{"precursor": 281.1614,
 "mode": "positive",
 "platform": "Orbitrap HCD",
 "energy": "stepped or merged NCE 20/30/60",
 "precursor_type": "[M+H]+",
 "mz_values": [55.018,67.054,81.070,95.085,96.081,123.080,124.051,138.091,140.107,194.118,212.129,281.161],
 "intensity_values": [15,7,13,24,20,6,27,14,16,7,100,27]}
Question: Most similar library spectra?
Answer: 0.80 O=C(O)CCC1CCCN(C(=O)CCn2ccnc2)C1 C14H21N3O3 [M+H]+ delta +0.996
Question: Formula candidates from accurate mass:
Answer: C13H20N4O3 (+2.1 ppm), C13H28O2S2 (+3.8 ppm), C12H25ClN2O3 (-4.5 ppm); 6 CHNOPSFCl formulas within 5 ppm
Question: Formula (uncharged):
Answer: C13H20N4O3
Question: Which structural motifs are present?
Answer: carboxylic acid; amide; piperidine
Question: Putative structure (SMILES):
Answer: O=C(O)CCC1CCCN(C(=O)CCn2cncn2)C1
